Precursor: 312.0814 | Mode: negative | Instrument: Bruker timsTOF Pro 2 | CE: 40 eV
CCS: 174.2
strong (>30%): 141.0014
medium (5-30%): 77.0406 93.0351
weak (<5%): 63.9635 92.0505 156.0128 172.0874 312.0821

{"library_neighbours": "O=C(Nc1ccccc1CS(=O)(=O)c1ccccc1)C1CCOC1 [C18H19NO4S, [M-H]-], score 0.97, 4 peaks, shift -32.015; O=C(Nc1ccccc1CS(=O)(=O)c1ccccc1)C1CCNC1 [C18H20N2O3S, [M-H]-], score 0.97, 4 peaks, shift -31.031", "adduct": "[M-H]-", "formula": "C16H15N3O2S", "fragments": "141.0014 C6H5O2S-; 77.0406 C6H5-", "groups": "sulfonamide, benzene ring, pyrazole", "smiles": "c1(NS(=O)(=O)c2ccccc2)cc(-c2ccccc2C)n[nH]1"}
